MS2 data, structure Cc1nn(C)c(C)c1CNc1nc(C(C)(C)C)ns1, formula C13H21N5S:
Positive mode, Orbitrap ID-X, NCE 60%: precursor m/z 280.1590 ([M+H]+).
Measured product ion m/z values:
# STRONG, over 30%
123.0913 [C7H11N2+]
# MEDIUM, 5 to 30%
82.0648 56.0492
# WEAK, up to 5%
96.0804
